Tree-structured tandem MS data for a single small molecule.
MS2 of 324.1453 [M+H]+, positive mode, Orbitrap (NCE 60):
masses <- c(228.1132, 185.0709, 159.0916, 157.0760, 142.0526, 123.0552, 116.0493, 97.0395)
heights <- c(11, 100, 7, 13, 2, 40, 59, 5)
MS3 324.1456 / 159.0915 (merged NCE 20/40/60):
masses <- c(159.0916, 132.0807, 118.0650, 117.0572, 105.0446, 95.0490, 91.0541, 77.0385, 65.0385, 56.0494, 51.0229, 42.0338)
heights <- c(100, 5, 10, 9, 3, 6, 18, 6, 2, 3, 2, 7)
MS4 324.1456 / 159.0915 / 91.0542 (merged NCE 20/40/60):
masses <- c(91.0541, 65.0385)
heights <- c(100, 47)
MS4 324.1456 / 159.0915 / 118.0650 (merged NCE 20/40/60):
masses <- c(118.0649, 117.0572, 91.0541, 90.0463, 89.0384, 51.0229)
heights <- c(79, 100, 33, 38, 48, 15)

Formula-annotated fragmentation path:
C17H18N5O2+, minus C7H7N3O2 gives C10H11N2+, minus C2H3N gives C8H8N+
Q: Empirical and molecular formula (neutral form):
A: C17H17N5O2
Q: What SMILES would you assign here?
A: Cn1nc(-c2ccccc2)cc1C(=O)NCCn1ncccc1=O
